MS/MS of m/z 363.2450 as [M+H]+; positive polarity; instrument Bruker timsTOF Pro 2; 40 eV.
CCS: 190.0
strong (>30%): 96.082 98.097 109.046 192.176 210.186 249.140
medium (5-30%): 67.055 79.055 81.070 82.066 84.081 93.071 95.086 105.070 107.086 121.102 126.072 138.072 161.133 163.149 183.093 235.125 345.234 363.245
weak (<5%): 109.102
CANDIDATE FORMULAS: C21H31FN2O2 (+2.1 ppm), C11H29F3N8O2 (+3.2 ppm), C13H30N8O4 (-3.5 ppm), C17H27FN8 (+9.5 ppm); 23 CHNOPSFCl formulas within 10 ppm
FORMULA: C21H31FN2O2
DIAGNOSTIC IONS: 109.046 = fluorobenzyl; 84.081 = tetrahydropyridinium (piperidine type)
RDBE: 7
SMILES: CC1CCC(O)C(C2CCCCN2CC(=O)NCc2ccccc2F)C1
